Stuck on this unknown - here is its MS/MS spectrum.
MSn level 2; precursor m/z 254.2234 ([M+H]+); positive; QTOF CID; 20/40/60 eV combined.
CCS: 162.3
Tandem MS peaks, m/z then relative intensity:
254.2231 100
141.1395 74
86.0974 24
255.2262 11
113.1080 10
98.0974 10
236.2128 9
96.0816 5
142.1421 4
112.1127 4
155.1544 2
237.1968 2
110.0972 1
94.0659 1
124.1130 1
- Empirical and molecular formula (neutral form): C14H27N3O
- Give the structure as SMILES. CCCCC(N)C(=O)N1CCC2CCC(C1)N2C
